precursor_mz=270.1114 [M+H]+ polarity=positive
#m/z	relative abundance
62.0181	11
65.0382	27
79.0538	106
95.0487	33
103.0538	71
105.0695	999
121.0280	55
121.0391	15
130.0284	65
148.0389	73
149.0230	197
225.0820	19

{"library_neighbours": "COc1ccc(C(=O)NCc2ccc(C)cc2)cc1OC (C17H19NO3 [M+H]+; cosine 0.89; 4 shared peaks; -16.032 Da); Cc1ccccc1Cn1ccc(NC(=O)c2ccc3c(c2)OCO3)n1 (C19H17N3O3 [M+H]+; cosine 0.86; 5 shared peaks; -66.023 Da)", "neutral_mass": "269.1052", "formula": "C16H15NO3", "fragments": "149.0230 C8H5O3+, 148.0389 C8H6NO2+, 130.0284 C8H4NO+, 121.0280 C7H5O2+, 105.0695 C8H9+, 103.0538 C8H7+, 95.0487 C6H7O+, 79.0538 C6H7+", "groups": "carboxylic acid, amide, benzene ring", "smiles": "c1(C(=O)NC(C)c2ccccc2)ccccc1C(=O)O", "instrument": "Orbitrap ID-X", "collision_energy": "NCE 60"}
